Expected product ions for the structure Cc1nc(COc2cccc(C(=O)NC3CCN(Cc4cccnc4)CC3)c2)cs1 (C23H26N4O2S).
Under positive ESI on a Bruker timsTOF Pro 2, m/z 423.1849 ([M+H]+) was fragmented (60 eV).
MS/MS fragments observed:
strong (>30%): 92.050 [C6H6N+] 94.066 [C6H8N+] 112.022 [C5H6NS+]
medium (5-30%): 82.066 [C5H8N+] 135.027 163.022 176.054 [C10H10NS+] 204.048 [C11H10NOS+]
Ion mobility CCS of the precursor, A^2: 205.3
